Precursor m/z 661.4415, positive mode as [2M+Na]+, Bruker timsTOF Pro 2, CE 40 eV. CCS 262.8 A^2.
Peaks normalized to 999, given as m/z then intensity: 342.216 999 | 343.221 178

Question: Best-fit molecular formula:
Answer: C18H29N3O2
Question: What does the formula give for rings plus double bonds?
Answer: 6
